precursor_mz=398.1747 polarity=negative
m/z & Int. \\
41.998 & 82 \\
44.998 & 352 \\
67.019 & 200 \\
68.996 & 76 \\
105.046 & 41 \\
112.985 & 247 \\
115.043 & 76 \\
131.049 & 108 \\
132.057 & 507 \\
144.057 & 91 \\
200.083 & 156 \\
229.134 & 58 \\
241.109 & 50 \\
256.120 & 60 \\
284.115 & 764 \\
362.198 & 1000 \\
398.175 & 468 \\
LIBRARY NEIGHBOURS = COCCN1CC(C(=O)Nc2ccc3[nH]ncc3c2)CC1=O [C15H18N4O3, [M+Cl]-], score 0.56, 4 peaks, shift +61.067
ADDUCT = [M+Cl]-
FORMULA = C21H25N5O
PRECURSOR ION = C21H25ClN5O-
SMILES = O=C(Nc1ccc2[nH]ncc2c1)C1CCn2c(cnc2C2CCCCC2)C1
INSTRUMENT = Orbitrap ID-X, MSn scans merged into one pseudo-MS2
COLLISION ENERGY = NCE 15/20/40/60 merged
